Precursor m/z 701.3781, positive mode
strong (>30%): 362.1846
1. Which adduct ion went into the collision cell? [2M+Na]+
2. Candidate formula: C20H25N3O2
3. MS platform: Bruker timsTOF Pro 2
4. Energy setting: 20/40/60 eV combined
5. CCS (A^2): 279.9
